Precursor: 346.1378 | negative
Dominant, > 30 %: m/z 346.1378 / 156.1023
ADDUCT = [M-H]-
FORMULA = C15H20F3N3O3
SMILES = C(F)(F)(F)c1nn(C)cc1CC(=O)N1CCCC(CCC(=O)O)C1
INSTRUMENT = Orbitrap ID-X
COLLISION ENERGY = NCE 20%
